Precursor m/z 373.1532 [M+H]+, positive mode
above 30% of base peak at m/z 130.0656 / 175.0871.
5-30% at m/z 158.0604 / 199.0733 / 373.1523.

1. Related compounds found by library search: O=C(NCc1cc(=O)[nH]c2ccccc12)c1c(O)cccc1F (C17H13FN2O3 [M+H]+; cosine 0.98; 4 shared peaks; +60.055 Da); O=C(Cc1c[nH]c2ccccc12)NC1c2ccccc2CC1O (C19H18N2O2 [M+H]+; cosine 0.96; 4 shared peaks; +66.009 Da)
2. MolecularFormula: C21H19F3N2O
3. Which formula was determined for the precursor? C21H20F3N2O+
4. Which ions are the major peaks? 199.0733 C11H10F3+, 175.0871 C10H11N2O+, 130.0656 C9H8N+
5. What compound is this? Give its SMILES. O=C(Cc1c[nH]c2ccccc12)NC1(c2cccc(C(F)(F)F)c2)CCC1
6. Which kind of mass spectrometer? Bruker timsTOF Pro 2
7. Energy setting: 20 eV
8. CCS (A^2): 184.1
